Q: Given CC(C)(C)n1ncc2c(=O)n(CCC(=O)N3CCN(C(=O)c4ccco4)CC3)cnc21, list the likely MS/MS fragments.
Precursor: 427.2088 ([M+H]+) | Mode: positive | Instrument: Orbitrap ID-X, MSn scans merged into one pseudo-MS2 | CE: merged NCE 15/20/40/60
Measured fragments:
427.2082|23 (C21H27N6O4+)
371.1459|100 (C17H19N6O4+)
247.1190|27 (C12H15N4O2+)
235.1079|13 (C12H15N2O3+)
193.1084|5 (C9H13N4O+)
191.0563|57 (C8H7N4O2+)
181.0971|26 (C9H13N2O2+)
164.0705|6 (C9H10NO2+)
138.0548|10 (C7H8NO2+)
137.0457|46 (C5H5N4O+)
113.0707|2 (C5H9N2O+)
110.0348|2
95.0126|24 (C5H3O2+)
55.0177|45 (C3H3O+)
54.0338|2 (C3H4N+)
